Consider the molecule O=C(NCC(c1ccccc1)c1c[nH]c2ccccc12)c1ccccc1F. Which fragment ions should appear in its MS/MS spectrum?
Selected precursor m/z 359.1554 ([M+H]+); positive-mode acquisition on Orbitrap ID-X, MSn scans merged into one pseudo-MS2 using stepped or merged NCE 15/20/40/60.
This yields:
(242.0975 466) "C15H13FNO+" / (220.1120 839) "C16H14N+" / (205.0887 64) "C15H11N+" / (204.0809 60) "C15H10N+" / (150.0464 22) / (142.0652 109) "C10H8N+" / (123.0349 237) / (123.0240 1000) "C7H4FO+" / (118.0651 38) "C8H8N+" / (115.0542 76) "C9H7+" / (113.0397 151) / (105.0446 27) / (103.0541 569) "C8H7+" / (95.0491 77) / (95.0291 83) "C6H4F+" / (77.0385 154) "C6H5+" / (75.0228 410) "C6H3+" / (74.0150 40) "C6H2+" / (51.0229 117)
